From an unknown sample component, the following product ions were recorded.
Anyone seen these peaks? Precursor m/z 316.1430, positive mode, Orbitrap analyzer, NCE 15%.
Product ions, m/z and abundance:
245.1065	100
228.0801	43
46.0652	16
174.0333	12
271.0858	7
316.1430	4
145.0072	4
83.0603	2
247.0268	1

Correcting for [M+H]+, the parent compound comes out at 316.1430 - 1.0073 = 315.1357 Da.
formula_candidates=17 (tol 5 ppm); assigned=C12H21N5O3S; error=-2.5 ppm; rdbe=5
What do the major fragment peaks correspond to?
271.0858 C10H15N4O3S+, loss of dimethylamine or ethylamine (C2H7N)
245.1065 C9H17N4O2S+, loss of C3H5NO
228.0801 C9H14N3O2S+, loss of C3H8N2O
174.0333 C5H8N3O2S+, loss of C7H14N2O
145.0072 C4H5N2O2S+, loss of C8H17N3O
46.0652 C2H8N+, loss of C10H14N4O3S
Here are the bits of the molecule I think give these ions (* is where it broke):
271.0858 *C(=O)NC1CCN(S(=O)(=O)c2cnn(C)c2)CC1
245.1065 *NC1CCN(S(=O)(=O)c2cnn(C)c2)CC1
228.0801 *C1CCN(S(=O)(=O)c2cnn(C)c2)CC1
145.0072 *S(=O)(=O)c1cnn(C)c1
Answer: C12H21N5O3S, CCNC(=O)NC1CCN(S(=O)(=O)c2cnn(C)c2)CC1
